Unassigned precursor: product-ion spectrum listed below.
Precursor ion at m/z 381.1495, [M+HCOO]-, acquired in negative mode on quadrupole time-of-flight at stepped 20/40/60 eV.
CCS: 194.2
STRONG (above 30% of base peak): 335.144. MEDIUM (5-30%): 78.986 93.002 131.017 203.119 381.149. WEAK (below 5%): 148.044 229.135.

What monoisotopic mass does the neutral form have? 336.1508. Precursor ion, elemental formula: C18H25N2O5S-. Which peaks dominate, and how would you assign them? 335.144 C17H23N2O3S-, 203.119 C12H15N2O-, 93.002 C2H5O2S-. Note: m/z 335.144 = C17H23N2O3S-. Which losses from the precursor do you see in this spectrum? CH2O2 (formic acid from the adduct) to 335.144. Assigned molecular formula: C17H24N2O3S. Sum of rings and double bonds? 7. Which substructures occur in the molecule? urea, benzene ring. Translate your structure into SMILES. O=C(NCC1CC(c2ccccc2)C1)NC1CCCS(=O)(=O)C1.
